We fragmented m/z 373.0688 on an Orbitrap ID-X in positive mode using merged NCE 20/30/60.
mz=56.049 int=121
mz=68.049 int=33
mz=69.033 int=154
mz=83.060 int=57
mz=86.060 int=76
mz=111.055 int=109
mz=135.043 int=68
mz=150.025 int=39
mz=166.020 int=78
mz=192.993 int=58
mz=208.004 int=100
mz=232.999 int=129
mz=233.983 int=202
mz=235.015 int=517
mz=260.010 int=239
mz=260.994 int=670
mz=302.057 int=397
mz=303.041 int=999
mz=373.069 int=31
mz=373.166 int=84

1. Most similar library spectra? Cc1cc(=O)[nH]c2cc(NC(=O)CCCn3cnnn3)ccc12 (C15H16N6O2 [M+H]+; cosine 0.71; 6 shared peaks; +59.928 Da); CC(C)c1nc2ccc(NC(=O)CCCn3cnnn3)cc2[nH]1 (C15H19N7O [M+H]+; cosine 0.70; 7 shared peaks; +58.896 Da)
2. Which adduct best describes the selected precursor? [M+H]+
3. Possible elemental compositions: C13H11F3N6O2S (-0.3 ppm), C14H15F2N4O2PS (-1.7 ppm), C18H16F4S2 (-3.8 ppm), C11H17ClF4O7 (+4.4 ppm); 88 CHNOPSFCl formulas within 5 ppm
4. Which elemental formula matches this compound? C13H11F3N6O2S
5. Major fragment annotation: 303.041 C12H10F3N2O2S+, 260.994 C9H4F3N2O2S+, 235.015 C8H6F3N2OS+
6. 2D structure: c1cc2nc(NC(=O)CCCn3cnnn3)sc2cc1OC(F)(F)F
